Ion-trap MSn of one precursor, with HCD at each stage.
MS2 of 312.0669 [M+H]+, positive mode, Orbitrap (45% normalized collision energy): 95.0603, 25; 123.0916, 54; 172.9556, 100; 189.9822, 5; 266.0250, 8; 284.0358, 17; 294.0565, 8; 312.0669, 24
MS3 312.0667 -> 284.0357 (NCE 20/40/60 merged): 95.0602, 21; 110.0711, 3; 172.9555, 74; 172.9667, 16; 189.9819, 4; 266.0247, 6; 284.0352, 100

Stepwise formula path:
C14H16Cl2N3O+ -(C2H4)-> C12H12Cl2N3O+
formula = C14H15Cl2N3O
smiles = CCn1nc(C)c(NC(=O)c2c(Cl)cccc2Cl)c1C
